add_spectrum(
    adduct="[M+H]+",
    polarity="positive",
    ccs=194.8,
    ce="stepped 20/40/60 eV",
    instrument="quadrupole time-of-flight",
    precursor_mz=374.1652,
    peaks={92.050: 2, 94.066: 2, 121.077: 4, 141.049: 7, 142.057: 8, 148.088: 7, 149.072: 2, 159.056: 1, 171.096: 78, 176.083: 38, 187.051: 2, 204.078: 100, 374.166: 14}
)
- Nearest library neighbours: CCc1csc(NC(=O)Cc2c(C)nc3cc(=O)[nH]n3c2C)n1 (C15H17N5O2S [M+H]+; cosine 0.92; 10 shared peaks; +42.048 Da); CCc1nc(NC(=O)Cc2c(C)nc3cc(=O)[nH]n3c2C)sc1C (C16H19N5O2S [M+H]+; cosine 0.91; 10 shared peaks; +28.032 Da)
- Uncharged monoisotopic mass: 373.1572
- Possible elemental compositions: C18H23N5O2S (+1.8 ppm), C15H27ClF3N3S (+3.5 ppm), C25H24ClN (-4.8 ppm), C13H28ClN3O7 (-9.8 ppm); 75 CHNOPSFCl formulas within 10 ppm
- Assigned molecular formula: C18H23N5O2S
- Fragment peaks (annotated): 204.078 C10H10N3O2+, 176.083 C9H10N3O+, 171.096 C8H15N2S+, 142.057 C6H10N2S+, 141.049 C6H9N2S+
- Suggested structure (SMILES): CCC(C)c1csc(N(C)C(=O)Cc2c(C)nc3cc(=O)[nH]n3c2C)n1
